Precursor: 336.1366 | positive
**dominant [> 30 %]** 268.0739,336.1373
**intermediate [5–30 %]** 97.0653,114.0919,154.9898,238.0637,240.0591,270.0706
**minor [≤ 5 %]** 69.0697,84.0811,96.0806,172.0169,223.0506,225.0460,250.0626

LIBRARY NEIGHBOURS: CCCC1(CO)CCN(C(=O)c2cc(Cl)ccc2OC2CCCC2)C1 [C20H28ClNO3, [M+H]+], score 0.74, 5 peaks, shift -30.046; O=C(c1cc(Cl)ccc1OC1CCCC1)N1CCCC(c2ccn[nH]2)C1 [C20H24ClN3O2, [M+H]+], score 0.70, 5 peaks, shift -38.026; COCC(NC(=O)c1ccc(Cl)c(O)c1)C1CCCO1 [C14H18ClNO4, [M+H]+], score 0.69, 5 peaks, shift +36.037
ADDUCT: [M+H-CH3OH]+
FORMULA: C19H26ClNO4
SMILES: COC1(CNC(=O)c2cc(Cl)ccc2OC2CCCC2)CCOCC1
INSTRUMENT: Bruker timsTOF Pro 2
COLLISION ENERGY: 20 eV
CCS: 181.9
